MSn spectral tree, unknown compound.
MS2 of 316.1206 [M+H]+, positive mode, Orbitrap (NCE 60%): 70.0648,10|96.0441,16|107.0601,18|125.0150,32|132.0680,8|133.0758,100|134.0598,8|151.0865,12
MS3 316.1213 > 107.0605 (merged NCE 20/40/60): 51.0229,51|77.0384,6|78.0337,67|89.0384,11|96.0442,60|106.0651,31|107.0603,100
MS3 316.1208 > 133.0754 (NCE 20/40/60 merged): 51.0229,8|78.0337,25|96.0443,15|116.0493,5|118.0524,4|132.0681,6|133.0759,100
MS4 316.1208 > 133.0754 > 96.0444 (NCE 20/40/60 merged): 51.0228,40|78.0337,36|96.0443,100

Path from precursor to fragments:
C17H19ClN3O+ -(C11H12ClNO)-> C6H7N2+
C17H19ClN3O+ -(C9H10ClNO)-> C8H9N2+
Determine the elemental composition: C17H18ClN3O
Propose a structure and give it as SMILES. CN(C(=O)Cc1ccccc1Cl)C1CN(c2ccccn2)C1
